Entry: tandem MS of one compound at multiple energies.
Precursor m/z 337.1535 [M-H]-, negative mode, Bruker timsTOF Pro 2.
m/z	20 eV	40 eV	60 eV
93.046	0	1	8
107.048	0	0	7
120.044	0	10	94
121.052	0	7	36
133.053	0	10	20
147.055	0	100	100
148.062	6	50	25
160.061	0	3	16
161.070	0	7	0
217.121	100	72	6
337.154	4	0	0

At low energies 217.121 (C10H13N6-) dominates the spectrum; 147.055 (C8H7N2O-) does so at high energies.
Fragments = 217.121 C10H13N6-, 160.061 C7H6N5-, 148.062 C6H6N5-, 147.055 C8H7N2O-, 133.053 C6H5N4-, 121.052 C5H5N4-
Formula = C16H18N8O
Smiles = Cc1nc2cncc(N3CCN(C(=O)Nc4ccncc4)CC3)n2n1
Name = 4-{2-methyl-[1,2,4]triazolo[1,5-a]pyrazin-5-yl}-N-(pyridin-4-yl)piperazine-1-carboxamide
